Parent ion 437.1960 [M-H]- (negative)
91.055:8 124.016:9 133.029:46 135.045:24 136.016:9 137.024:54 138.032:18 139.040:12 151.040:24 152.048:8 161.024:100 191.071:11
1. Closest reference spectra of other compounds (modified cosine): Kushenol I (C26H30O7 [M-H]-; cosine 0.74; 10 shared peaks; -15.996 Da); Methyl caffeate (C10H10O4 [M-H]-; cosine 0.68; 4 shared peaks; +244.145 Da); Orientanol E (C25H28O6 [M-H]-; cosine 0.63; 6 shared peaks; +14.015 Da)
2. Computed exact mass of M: 438.2042
3. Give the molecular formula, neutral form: C26H30O6
4. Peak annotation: 161.024 C9H5O3-; 151.040 C8H7O3-; 137.024 C7H5O3-; 135.045 C8H7O2-; 133.029 C8H5O2-
5. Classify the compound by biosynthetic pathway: Shikimates and Phenylpropanoids; Flavonoids; Flavanones
6. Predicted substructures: ketone, phenol, methoxy, benzene ring, prenyl
7. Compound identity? Kurarinone
8. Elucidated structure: C=C(C)C(CC=C(C)C)Cc1c(O)cc(OC)c2c1OC(c1ccc(O)cc1O)CC2=O
9. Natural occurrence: Sophora flavescens, Megaselia flavescens and others
10. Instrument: Orbitrap ID-X
11. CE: NCE 60%
